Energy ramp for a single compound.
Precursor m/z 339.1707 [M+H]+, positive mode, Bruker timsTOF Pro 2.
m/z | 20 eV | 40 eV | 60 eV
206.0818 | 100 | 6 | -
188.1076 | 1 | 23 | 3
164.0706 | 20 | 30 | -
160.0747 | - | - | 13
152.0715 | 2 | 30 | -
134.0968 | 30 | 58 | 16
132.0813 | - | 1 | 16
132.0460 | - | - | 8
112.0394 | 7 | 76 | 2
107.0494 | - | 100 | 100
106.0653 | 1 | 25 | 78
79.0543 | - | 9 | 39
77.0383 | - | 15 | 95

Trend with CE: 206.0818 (C11H12NO3+) dominant early, 107.0494 (C7H7O+) dominant late.
Fragments	206.0818 C11H12NO3+; 188.1076 C12H14NO+; 164.0706 C9H10NO2+; 160.0747 C10H10NO+; 152.0715 C8H10NO2+; 134.0968 C9H12N+; 132.0813 C9H10N+; 112.0394 C5H6NO2+
Formula	C20H22N2O3
Smiles	O=C(COc1ccccc1)NCCC(=O)N1CCCc2ccccc21
